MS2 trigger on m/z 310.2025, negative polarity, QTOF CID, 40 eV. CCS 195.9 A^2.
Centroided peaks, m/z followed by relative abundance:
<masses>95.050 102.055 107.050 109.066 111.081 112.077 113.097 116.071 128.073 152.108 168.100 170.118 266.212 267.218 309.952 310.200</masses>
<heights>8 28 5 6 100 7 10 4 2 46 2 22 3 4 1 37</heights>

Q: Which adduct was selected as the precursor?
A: [M-H]-
Q: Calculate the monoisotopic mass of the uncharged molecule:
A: 311.2097
Q: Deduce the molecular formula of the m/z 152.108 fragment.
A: C9H14NO-
Q: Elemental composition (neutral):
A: C17H29NO4
Q: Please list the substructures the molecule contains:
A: carboxylic acid, amide, piperidine
Q: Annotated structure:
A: CCC(OC1CCCC(C)C1)C(=O)N1CCC(C(=O)O)CC1
